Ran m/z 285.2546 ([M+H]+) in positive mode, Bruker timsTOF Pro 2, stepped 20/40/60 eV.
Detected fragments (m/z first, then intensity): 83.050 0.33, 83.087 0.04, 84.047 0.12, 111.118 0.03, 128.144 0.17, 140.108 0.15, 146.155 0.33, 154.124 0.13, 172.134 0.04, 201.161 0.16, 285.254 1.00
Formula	C16H32N2O2
Smiles	CC(C)CC(CCO)CNC(=O)N1CC(C)(C)C1(C)C
